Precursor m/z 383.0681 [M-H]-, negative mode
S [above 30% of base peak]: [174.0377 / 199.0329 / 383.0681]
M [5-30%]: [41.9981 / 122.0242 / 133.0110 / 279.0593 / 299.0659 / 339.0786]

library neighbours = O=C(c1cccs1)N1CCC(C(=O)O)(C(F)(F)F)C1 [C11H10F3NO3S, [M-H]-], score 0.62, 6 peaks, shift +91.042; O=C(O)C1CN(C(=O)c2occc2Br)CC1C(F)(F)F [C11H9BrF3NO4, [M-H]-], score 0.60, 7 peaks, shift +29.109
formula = C17H15F3N2O3S
groups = carboxylic acid, amide, benzene ring, pyrrolidine, thiazole, trifluoromethyl
smiles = Cc1nc(-c2ccccc2)c(C(=O)N2CC(C(=O)O)C(C(F)(F)F)C2)s1
instrument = Orbitrap ID-X
collision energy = NCE 20
